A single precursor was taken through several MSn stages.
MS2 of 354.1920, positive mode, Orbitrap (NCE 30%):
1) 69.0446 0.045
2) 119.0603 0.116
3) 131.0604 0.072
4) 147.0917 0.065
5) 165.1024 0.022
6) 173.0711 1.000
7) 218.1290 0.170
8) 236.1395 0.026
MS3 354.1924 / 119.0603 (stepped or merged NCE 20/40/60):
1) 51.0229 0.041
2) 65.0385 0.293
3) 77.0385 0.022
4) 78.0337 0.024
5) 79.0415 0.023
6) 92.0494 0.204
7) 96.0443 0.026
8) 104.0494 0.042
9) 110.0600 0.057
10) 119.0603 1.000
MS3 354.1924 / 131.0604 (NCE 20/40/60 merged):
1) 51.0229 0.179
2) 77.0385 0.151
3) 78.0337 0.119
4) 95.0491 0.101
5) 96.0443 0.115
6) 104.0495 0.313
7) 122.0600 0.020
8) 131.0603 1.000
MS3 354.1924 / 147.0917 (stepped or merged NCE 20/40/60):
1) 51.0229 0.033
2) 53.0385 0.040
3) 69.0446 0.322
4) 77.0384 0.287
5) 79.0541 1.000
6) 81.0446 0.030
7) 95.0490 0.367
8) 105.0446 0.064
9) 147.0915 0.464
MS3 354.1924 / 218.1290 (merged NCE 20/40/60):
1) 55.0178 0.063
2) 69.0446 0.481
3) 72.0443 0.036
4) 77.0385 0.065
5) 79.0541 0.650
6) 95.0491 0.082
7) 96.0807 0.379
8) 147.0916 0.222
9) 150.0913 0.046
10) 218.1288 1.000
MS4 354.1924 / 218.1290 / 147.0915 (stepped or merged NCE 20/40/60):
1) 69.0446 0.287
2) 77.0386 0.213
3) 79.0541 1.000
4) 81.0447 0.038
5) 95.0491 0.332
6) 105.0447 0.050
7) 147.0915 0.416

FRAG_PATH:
C19H24N5O2+, minus C12H17N3O2 gives C7H7N2+
C19H24N5O2+, minus C11H17N3O2 gives C8H7N2+
C19H24N5O2+, minus C10H13N3O2 gives C9H11N2+
C19H24N5O2+, minus C7H8N2O gives C12H16N3O+, minus C3H5NO gives C9H11N2+
Ionization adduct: [M+H]+. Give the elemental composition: C19H23N5O2. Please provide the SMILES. O=C(CCn1ccc2cccnc21)NC1CC(Cn2cccn2)CC1O.
